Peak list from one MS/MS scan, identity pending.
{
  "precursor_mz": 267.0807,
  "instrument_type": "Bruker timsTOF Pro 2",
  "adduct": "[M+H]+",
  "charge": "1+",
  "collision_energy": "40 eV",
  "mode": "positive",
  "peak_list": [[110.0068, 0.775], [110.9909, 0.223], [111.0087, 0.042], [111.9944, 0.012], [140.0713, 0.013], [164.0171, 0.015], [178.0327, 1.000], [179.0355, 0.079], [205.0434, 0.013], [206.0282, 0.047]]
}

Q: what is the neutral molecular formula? C12H14N2O3S
SMILES: Cc1oc(-c2cccs2)nc1CC(=O)NCCO
